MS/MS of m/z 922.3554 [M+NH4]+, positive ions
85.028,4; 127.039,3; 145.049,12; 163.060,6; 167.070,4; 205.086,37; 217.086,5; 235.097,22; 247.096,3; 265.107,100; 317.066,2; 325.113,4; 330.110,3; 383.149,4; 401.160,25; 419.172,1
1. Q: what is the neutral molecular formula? C40H56O23
2. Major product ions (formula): 325.113 C12H21O10+; 163.060 C6H11O5+; 145.049 C6H9O4+; 127.039 C6H7O3+; 85.028 C4H5O2+
3. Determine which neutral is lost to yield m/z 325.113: C28H39NO13
4. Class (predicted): Lignans, neolignans and related compounds > Lignan glycosides
5. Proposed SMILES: COc1cc(C2OCC3C(c4cc(OC)c(OC5OC(COC6OC(CO)C(O)C(O)C6O)C(O)C(O)C5O)c(OC)c4)OCC23)cc(OC)c1OC1OC(CO)C(O)C(O)C1O
6. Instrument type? Orbitrap ID-X
7. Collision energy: NCE 20%
